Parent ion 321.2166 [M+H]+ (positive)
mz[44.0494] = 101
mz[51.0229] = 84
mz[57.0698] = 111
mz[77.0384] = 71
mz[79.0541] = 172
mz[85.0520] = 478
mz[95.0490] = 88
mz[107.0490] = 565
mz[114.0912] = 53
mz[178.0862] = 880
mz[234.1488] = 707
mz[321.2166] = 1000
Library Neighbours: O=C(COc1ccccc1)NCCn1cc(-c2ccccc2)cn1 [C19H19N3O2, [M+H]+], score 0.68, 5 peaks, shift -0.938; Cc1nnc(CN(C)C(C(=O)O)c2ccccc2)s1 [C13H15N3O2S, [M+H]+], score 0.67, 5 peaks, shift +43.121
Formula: C18H28N2O3
Fragments: 234.1488 C14H20NO2+; 178.0862 C10H12NO2+; 107.0490 C7H7O+; 95.0490 C6H7O+; 85.0520 C4H7NO+; 79.0541 C6H7+; 57.0698 C4H9+; 44.0494 C2H6N+
Neutral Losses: C4H9NO (morpholine) to 234.1488
Diagnostic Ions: 77.0384 = phenyl; 57.0698 = butyl cation
Groups: amide; tertiary amine; benzene ring; morpholine
Smiles: CC(C)(C)c1ccc(OCC(=O)NCCN2CCOCC2)cc1
Instrument: Orbitrap ID-X, MSn scans merged into one pseudo-MS2
Collision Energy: stepped or merged NCE 20/40/45/60
